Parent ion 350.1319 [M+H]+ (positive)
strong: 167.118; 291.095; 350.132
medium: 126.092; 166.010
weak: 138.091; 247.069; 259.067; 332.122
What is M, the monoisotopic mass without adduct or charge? 349.1238
Formula: C17H17F2N3O3
Any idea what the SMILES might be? CNC(=O)C12CCOCC1CN(C(=O)c1c(F)cc(C#N)cc1F)C2
Record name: (3aR,7aR)-2-(4-cyano-2,6-difluorobenzoyl)-N-methyl-octahydropyrano[3,4-c]pyrrole-7a-carboxamide
Instrument: Bruker timsTOF Pro 2
Energy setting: 20 eV
Collision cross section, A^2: 177.8
